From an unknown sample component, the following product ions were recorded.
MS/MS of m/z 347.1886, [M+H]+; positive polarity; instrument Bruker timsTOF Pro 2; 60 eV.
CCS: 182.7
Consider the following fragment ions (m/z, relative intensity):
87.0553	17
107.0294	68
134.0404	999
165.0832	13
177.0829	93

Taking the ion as [M+H]+, the neutral mass is 347.1886 - 1.0073 = 346.1813 Da.
Formula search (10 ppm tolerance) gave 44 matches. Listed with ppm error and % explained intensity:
C11H23FN10S +0.4 ppm, 100%
C18H23FN4O2 +2.4 ppm, 100%
C11H20F2N10O +6.8 ppm, 100%
C13H26N6O3S +7.6 ppm, 100%
C13H21F3N8 -8.1 ppm, 100%
Candidates C18H23FN4O2 and C13H21F3N8 explain the spectrum equally; C18H23FN4O2 is correct (+2.4 ppm, RDBE 9).
Sub-formulas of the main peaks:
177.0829 C10H10FN2+, loss of C8H14N2O2
134.0404 C8H5FN+, loss of C10H19N3O2
107.0294 C7H4F+, loss of C11H20N4O2
Fragment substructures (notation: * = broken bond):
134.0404 *Cc1cc(C#N)ccc1F
107.0294 *Cc1cc(*)ccc1F
Best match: CN(Cc1cc(C#N)ccc1F)C(=O)CN(CC(N)=O)C1CCCC1 [C18H23FN4O2]
